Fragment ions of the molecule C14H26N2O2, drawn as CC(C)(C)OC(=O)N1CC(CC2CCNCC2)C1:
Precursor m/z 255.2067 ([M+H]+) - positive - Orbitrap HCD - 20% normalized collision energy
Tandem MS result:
57.070 3 C4H9+
135.011 14
138.128 3 C9H16N+
155.154 15 C9H19N2+
199.144 100 C10H19N2O2+
255.207 7 C14H27N2O2+
